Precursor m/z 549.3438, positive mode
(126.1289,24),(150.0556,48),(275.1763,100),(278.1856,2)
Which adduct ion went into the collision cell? [2M+H]+
What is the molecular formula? C16H22N2O2
Enter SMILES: Cc1cc(C)c(C(=O)N2CC3CCCCC3C2)c(=O)[nH]1
Instrument: Bruker timsTOF Pro 2
CE: 40 eV
Collision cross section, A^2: 234.6
